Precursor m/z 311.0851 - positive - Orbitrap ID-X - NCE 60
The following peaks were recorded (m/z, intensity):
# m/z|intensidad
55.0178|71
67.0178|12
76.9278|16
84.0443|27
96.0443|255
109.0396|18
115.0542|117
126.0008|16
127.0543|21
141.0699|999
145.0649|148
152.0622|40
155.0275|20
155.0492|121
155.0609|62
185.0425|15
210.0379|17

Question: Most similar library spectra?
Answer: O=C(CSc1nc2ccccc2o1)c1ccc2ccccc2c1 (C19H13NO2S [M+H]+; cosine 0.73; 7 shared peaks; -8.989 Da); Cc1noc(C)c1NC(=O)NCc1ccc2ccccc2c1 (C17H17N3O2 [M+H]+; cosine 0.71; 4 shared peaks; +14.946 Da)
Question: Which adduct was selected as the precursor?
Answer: [M+H]+
Question: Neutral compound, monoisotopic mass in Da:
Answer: 310.0776
Question: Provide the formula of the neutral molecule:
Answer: C17H14N2O2S
Question: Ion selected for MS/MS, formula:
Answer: C17H15N2O2S+
Question: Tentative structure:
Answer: Cc1cc(=O)nc(SCC(=O)c2cccc3ccccc23)[nH]1
